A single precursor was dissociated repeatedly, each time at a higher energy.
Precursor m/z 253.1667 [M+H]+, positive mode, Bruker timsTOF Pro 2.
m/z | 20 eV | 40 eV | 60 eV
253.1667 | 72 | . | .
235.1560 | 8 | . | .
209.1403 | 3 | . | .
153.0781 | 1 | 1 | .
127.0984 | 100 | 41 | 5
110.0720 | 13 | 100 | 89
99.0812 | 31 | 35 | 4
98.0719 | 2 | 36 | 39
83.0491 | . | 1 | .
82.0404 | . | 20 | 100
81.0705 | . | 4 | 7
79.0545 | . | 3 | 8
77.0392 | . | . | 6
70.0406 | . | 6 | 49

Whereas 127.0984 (C5H11N4+) is the most intense fragment under gentle conditions, 82.0404 (C3H4N3+) prevails under harsh ones.
Fragments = 127.0984 C5H11N4+, 110.0720 C5H8N3+, 99.0812 C6H11O+, 98.0719 C4H8N3+, 82.0404 C3H4N3+, 70.0406 C2H4N3+
Formula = C12H20N4O2
Smiles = CCn1ncnc1CNC(=O)C1CCCOC1C
